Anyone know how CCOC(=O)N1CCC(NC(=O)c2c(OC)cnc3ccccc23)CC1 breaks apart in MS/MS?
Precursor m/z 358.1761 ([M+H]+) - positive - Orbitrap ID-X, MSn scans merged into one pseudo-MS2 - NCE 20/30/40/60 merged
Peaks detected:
62.0150   19
63.0229   5
65.0260   3
75.0229   3
87.0229   4
88.0181   6
88.0307   42
114.0338   39
115.0416   78
133.0522   8
143.0365   100
186.0549   24
